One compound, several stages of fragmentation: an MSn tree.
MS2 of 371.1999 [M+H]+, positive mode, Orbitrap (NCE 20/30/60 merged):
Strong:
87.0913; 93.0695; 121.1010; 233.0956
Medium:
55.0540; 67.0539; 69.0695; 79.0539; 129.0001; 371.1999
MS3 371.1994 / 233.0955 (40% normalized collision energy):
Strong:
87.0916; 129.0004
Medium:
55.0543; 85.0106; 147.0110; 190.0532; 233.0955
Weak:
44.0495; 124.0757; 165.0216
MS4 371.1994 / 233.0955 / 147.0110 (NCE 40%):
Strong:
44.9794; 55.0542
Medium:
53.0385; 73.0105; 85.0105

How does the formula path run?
C18H31N2O4S+, minus C9H14O gives C9H17N2O3S+, minus C4H10N2 gives C5H7O3S+
formula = C18H30N2O4S
smiles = O=C(CCC1CCCCC1)N1CCN(C(=O)C2CCS(=O)(=O)C2)CC1
